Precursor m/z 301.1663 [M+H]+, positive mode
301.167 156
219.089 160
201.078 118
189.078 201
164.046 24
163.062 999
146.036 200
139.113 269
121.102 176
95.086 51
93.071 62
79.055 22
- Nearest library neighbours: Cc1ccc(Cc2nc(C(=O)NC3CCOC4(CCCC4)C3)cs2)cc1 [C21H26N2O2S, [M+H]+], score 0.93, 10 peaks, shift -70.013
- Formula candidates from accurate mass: C16H20N4O2 (+1.3 ppm), C11H23F3N4S (-1.8 ppm), C13H24ClF3N2 (+3.4 ppm), C11H26FN2O4P (-8.0 ppm); 26 CHNOPSFCl formulas within 10 ppm
- Molecular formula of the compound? C16H20N4O2
- Exercise: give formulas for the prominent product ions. 189.078 C9H9N4O+, 163.062 C7H7N4O+, 139.113 C9H15O+
- Which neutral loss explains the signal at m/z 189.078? C7H12O
- Deduced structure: O=C(NC1CCOC2(CCCC2)C1)c1cccc2nn[nH]c12
- MS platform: Bruker timsTOF Pro 2
- CE: 20 eV
- Collision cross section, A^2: 170.7
